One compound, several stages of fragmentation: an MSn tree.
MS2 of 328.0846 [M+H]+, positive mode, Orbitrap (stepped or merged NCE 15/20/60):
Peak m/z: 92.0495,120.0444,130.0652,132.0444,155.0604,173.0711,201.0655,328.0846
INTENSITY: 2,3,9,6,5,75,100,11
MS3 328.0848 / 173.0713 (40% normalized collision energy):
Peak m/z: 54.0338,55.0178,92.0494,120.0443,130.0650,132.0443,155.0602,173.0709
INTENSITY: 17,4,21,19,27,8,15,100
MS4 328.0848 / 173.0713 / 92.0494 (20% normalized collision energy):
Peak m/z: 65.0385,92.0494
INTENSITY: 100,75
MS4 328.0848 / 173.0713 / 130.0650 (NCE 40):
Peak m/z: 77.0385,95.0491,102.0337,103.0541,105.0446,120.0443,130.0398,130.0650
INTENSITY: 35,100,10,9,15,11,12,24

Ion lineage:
C17H15ClN3O2+, minus C7H6ClNO gives C10H9N2O+, minus C4H3NO gives C6H6N+
C17H15ClN3O2+, minus C7H6ClNO gives C10H9N2O+, minus CHNO gives C9H8N+
{"formula": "C17H14ClN3O2", "name": "N-(3-chlorophenyl)-3-(4-oxo-3,4-dihydroquinazolin-2-yl)propanamide", "smiles": "N(C(=O)CCc1nc(=O)c2ccccc2[nH]1)c1cccc(Cl)c1"}
